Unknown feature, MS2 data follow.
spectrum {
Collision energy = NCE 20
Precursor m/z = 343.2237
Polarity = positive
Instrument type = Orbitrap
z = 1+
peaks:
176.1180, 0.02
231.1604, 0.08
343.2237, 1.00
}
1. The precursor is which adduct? [M+H]+
2. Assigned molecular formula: C18H26N6O
3. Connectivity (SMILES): Cc1nc2c(c(N3CCN(Cc4nc(C(C)C)no4)CC3)n1)CCC2
